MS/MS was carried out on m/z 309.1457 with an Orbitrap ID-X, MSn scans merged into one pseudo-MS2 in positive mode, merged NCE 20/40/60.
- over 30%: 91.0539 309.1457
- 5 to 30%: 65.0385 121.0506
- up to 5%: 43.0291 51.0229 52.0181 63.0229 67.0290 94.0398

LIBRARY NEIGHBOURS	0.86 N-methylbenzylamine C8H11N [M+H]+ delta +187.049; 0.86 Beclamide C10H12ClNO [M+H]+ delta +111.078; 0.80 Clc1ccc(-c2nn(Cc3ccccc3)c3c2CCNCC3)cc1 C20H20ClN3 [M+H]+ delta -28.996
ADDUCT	[M+H]+
NEUTRAL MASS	308.1386
FORMULA	C16H16N6O
DIAGNOSTIC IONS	91.0539 = benzyl/tropylium
SMILES	O=C1CN(c2ccc3nncn3n2)CCN1Cc1ccccc1
